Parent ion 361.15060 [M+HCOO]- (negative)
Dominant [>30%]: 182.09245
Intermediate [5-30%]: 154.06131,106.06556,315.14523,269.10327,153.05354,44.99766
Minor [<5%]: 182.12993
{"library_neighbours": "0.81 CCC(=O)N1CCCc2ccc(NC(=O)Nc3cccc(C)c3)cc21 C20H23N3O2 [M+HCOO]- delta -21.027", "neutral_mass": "316.1535", "candidate_formulas": "C10H21N8O2P (-0.4 ppm), C14H22F2N4S (-2.9 ppm), C10H25ClN4O5 (+3.3 ppm), C16H20N4O3 (-3.6 ppm); 21 CHNOPSFCl formulas within 5 ppm", "formula": "C16H20N4O3", "precursor_ion": "C17H21N4O5-", "groups": "urea, benzene ring, pyrimidine", "smiles": "CCOc1ncc(NC(=O)Nc2ccccc2C)c(OCC)n1", "instrument": "Orbitrap ID-X", "collision_energy": "20% (normalized)"}
